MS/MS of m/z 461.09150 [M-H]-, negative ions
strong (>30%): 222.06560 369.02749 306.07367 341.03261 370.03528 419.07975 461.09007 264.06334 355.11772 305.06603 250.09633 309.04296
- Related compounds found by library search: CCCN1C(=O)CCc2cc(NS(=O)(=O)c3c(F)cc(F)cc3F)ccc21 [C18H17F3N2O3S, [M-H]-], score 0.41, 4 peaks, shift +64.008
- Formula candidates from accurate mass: C17H29Cl2FN2O3S2 (+1.5 ppm), C23H18N4O5S (-2.2 ppm), C22H26Cl2F2O2S (-2.4 ppm), C23H24ClO6P (-2.4 ppm), C19H19F5N4S2 (+3.6 ppm); 204 CHNOPSFCl formulas within 5 ppm
- Formula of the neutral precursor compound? C23H18N4O5S
- From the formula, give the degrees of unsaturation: 17
- Proposed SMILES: O=C1COc2ccc(S(=O)(=O)Nc3ccc4ncn(Cc5ccccc5)c(=O)c4c3)cc2N1
- Which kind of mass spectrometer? Orbitrap ID-X
- Energy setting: NCE 45%
